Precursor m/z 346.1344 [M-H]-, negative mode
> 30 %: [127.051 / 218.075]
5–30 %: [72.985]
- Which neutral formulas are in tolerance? C16H21N5O2S (+0.2 ppm), C12H26FNO7S (+0.8 ppm), C10H26ClN5O4S (+6.5 ppm); 62 CHNOPSFCl formulas within 10 ppm
- what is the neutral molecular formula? C16H21N5O2S
- Give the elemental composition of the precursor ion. C16H20N5O2S-
- Structure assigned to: N-ethyl-2-({[5-(2-phenylpropan-2-yl)-1,3,4-thiadiazol-2-yl]carbamoyl}amino)acetamide
- In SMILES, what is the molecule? CCNC(=O)CNC(=O)Nc1nnc(C(C)(C)c2ccccc2)s1
- Instrument: Bruker timsTOF Pro 2
- Which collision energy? stepped 20/40/60 eV
- CCS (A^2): 202.6
